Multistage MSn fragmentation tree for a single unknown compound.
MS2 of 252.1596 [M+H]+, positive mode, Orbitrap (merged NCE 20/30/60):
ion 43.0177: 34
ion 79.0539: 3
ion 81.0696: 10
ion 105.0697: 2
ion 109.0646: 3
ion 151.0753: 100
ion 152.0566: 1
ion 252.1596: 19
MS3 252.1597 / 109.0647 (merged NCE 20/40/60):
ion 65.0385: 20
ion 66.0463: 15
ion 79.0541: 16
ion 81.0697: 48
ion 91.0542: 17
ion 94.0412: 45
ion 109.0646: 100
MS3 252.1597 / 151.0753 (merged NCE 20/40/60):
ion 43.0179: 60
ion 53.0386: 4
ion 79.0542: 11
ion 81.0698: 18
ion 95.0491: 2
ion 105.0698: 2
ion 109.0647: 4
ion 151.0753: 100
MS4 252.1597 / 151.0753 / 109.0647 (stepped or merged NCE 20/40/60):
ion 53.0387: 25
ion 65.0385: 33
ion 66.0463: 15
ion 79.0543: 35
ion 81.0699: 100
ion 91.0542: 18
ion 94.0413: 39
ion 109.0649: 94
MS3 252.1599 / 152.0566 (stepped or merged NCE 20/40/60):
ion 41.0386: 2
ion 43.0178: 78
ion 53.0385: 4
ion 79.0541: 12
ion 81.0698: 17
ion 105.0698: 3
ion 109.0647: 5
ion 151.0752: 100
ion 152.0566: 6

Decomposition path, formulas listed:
C14H22NO3+, minus C7H13NO2 gives C7H9O+
C14H22NO3+, minus C5H11NO gives C9H11O2+, minus C2H2O gives C7H9O+
formula	C14H21NO3
smiles	Cc1oc(C(C)C)cc1C(=O)NCC1CCCO1
